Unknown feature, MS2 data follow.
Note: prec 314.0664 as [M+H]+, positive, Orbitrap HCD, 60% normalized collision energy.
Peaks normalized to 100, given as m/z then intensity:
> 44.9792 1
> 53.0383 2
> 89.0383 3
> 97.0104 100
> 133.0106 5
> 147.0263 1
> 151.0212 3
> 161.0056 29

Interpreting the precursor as [M+H]+ gives M = 314.0664 - 1.0073, i.e. 313.0591 Da.
Of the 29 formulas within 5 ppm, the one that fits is C17H15NOS2 (-1.2 ppm, RDBE 11).
MS2 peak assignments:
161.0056 C9H5OS+, loss of C8H11NS
151.0212 C8H7OS+, loss of C9H9NS
133.0106 C8H5S+, loss of C9H11NOS
97.0104 C5H5S+, loss of C12H11NOS
Identified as O=C(c1cc2ccccc2s1)N(Cc1ccsc1)C1CC1 (molecular formula C17H15NOS2).
